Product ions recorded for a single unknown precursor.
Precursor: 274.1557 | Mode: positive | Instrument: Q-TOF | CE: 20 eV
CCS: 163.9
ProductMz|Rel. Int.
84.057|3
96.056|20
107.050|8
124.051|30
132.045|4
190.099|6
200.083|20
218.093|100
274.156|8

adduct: [M+H]+
formula: C15H19N3O2
groups: amide, benzene ring, pyrazole
smiles: c1cnn(C(C)CC)c1NC(=O)COc1ccccc1
name: N-[1-(butan-2-yl)-1H-pyrazol-5-yl]-2-phenoxyacetamide
